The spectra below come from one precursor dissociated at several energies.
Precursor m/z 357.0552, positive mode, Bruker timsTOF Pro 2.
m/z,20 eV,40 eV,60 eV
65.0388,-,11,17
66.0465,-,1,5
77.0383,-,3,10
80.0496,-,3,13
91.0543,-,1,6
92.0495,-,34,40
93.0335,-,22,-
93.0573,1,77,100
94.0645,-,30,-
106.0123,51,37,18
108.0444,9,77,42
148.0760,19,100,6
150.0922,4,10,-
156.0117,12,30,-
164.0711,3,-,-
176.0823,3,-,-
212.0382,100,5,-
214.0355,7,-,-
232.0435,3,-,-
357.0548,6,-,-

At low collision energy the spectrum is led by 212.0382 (C9H10NO3S+); at high energy, 93.0573 (C6H7N+) takes over.
Which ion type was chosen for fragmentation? [M+H]+. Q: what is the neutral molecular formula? C12H15F3N2O3S2. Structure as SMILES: CCC(=O)Nc1ccc(S(=O)(=O)NCCSC(F)(F)F)cc1.
